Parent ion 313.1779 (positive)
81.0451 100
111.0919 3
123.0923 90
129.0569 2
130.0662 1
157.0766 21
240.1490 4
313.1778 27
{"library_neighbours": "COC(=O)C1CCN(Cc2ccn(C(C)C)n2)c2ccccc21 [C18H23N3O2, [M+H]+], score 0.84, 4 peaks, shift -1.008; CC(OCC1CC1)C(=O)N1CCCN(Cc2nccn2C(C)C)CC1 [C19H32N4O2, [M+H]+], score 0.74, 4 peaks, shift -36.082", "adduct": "[M+H]+", "formula": "C16H20N6O", "precursor_ion": "C16H21N6O+", "smiles": "CC(C)n1cc(CNc2ccc(-n3cc(CO)nn3)cc2)cn1", "instrument": "Bruker timsTOF Pro 2", "collision_energy": "stepped 20/40/60 eV", "ccs": "189.2"}
